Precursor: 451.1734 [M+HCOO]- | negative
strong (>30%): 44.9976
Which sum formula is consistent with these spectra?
C21H22N6O3
Write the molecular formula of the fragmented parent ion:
C22H23N6O5-
Into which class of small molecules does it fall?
Piperazines
Resolved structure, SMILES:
O=C(CCCn1ncn2c(cc3occc32)c1=O)N1CCN(c2ccccn2)CC1
What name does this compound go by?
7-{4-OXO-4-[4-(2-PYRIDYL)PIPERAZINO]BUTYL}FURO[2',3':4,5]PYRROLO[1,2-D][1,2,4]TRIAZIN-8(7H)-ONE
Which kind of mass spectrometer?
Orbitrap ID-X
Energy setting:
NCE 15
